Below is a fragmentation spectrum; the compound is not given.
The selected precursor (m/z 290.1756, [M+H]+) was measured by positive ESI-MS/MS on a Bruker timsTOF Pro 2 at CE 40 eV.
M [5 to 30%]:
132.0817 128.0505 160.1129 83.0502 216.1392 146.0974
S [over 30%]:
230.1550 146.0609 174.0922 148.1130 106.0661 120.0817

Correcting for [M+H]+, the parent compound comes out at 290.1756 - 1.0073 = 289.1683 Da.
Even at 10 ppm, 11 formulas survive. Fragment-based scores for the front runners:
C17H23NO3 +1.8 ppm, 97%
C7H21F2N7O3 +3.2 ppm, 54%
C10H20FN7O2 +7.2 ppm, 68%
Fragment-based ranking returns C17H23NO3; error = +1.8 ppm, RDBE = 7.
Subformula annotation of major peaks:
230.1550 C15H20NO+, loss of C2H4O2
174.0922 C11H12NO+, loss of C6H12O2
160.1129 C11H14N+, loss of C6H10O3
148.1130 C10H14N+, loss of C7H10O3
146.0609 C9H8NO+, loss of C8H16O2
132.0817 C9H10N+, loss of C8H14O3
128.0505 C9H6N+, loss of C8H18O3
120.0817 C8H10N+, loss of C9H14O3
106.0661 C7H8N+, loss of C10H16O3
Fragment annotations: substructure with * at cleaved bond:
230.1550 *CCCCC(=O)N1CCC(C)c2ccccc21
174.0922 *C(=O)N1CCC(C)c2ccccc21
148.1130 *N1CCC(C)c2ccccc21
132.0817 *C1CCN(*)c2ccccc21
These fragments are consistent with methyl 6-(4-methyl-1,2,3,4-tetrahydroquinolin-1-yl)-6-oxohexanoate, C17H23NO3 (COC(=O)CCCCC(=O)N1CCC(C)c2ccccc21).
